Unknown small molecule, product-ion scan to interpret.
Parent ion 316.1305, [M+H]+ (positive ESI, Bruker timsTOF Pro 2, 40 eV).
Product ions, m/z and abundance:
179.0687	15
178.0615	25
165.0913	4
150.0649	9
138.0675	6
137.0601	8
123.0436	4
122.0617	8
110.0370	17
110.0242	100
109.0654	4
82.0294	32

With [M+H]+ as the ion type, we get M = 316.1305 - 1.0073 = 315.1232.
Neutral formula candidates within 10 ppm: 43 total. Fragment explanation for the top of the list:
C13H18FN3O5 +0.6 ppm, 100%
C9H17N9O2S +2.0 ppm, 100%
C16H17N3O4 +4.2 ppm, 100%
C13H21N3O4S -6.5 ppm, 100%
Rather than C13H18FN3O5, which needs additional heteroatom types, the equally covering C16H17N3O4 is selected (+4.2 ppm, RDBE 10).
Formulas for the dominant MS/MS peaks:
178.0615 C8H8N3O2+, loss of C8H10O2
150.0649 C7H8N3O+, loss of C9H10O3
138.0675 C6H8N3O+, loss of C10H10O3
137.0601 C8H9O2+, loss of C8H9N3O2
123.0436 C7H7O2+, loss of C9H11N3O2
109.0654 C7H9O+, loss of C9H9N3O3
82.0294 C4H4NO+, loss of C12H14N2O3
Hit: 2-[1-(4-ethoxyphenoxy)ethyl]-5-(4-methyl-1,3-oxazol-5-yl)-1,3,4-oxadiazole, C16H17N3O4, CCOc1ccc(OC(C)c2nnc(-c3ocnc3C)o2)cc1
